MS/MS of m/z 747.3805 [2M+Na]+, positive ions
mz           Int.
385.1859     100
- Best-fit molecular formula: C18H26N4O4
- Instrument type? Bruker timsTOF Pro 2
- Collision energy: 20/40/60 eV combined
- CCS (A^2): 282.7
